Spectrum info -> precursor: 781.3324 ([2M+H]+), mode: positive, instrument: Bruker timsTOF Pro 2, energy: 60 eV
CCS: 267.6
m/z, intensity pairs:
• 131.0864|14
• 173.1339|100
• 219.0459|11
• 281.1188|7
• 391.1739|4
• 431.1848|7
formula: C20H26N2O4S
fragments: 173.1339 C13H17+, 131.0864 C10H11+
groups: amide, sulfonamide, benzene ring, furan
smiles: CC(C)c1ccc2c(c1)C(NC(=O)c1coc(S(=O)(=O)N(C)C)c1)CCC2
name: 5-(dimethylsulfamoyl)-N-[(1R)-7-(propan-2-yl)-1,2,3,4-tetrahydronaphthalen-1-yl]furan-3-carboxamide
